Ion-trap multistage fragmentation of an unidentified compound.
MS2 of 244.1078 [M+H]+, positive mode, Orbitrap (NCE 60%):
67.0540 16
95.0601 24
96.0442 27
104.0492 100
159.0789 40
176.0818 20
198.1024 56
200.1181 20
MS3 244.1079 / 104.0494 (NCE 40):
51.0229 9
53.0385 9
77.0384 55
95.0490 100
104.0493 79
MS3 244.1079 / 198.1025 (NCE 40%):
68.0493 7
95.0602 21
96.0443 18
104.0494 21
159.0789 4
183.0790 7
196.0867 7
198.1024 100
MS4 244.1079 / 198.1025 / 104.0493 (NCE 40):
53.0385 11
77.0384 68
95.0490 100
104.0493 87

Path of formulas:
C13H14N3O2+, minus CH2O2 gives C12H12N3+
Question: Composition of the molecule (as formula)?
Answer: C13H13N3O2
Question: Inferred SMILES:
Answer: O=C(O)C1CCc2nnc(-c3ccccc3)n2C1
Question: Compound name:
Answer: 3-phenyl-5H,6H,7H,8H-[1,2,4]triazolo[4,3-a]pyridine-6-carboxylic acid
